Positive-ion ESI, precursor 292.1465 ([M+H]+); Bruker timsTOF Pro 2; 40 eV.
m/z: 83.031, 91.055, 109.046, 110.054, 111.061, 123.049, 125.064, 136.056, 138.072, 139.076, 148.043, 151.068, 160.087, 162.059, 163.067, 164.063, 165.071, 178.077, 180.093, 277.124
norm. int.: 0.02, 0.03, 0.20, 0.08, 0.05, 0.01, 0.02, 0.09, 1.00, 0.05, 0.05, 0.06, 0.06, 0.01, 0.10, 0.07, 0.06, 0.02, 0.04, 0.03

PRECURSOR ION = C15H19FN3O2+
FORMULA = C15H18FN3O2
RDBE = 8
GROUPS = aniline nitrogen, benzene ring, aryl fluoride
SMILES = Cc1cc(F)cc(NCc2noc(C3CCOCC3)n2)c1
